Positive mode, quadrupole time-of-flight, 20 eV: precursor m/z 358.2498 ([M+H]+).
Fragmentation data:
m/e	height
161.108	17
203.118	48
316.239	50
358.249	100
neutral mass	357.2416
formula	C21H31N3O2
fragments	316.239 C19H30N3O+; 203.118 C12H15N2O+; 161.108 C10H13N2+
smiles	CC(=O)N1CCCN(CC(=O)N(C)CC2CCCCC2)c2ccccc21
